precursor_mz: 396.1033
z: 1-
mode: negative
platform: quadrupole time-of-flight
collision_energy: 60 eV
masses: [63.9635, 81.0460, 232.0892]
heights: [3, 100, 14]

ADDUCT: [M+HCOO]-
NEUTRAL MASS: 351.1053
CANDIDATE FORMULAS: C16H18FN3O3S (-0.6 ppm), C14H12F3N7O (-1.3 ppm), C12H17F3N5O2P (-6.0 ppm), C10H20F3N3O5S (-7.1 ppm), C15H21Cl2F2N3 (-8.4 ppm); 92 CHNOPSFCl formulas within 10 ppm
FORMULA: C16H18FN3O3S
PRECURSOR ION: C17H19FN3O5S-
FRAGMENTS: 232.0892 C12H11FN3O-, 81.0460 C4H5N2-
SMILES: Cc1c(C(=O)NCc2ccc(F)cc2)cnn1C1CCS(=O)(=O)C1
